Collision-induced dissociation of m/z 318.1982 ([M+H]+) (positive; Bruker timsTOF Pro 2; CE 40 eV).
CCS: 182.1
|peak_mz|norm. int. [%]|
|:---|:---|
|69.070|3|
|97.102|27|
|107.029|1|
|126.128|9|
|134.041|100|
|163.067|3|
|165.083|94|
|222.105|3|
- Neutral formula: C18H24FN3O
- Assigned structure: CC1CCCCC1NCC(=O)N(C)Cc1cc(C#N)ccc1F
